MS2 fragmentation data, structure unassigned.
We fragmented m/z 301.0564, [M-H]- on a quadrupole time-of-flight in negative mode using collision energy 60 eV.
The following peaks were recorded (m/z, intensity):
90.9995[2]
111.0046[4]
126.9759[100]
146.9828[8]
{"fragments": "146.9828 C6H2ClF2-; 126.9759 C6HClF-; 111.0046 C6HF2-", "formula": "C13H13ClF2N2O2", "rdbe": "7", "groups": "amide, lactam, benzene ring, aryl fluoride, aryl chloride", "smiles": "O=C1CCCC(CNC(=O)c2cc(F)c(Cl)cc2F)N1"}
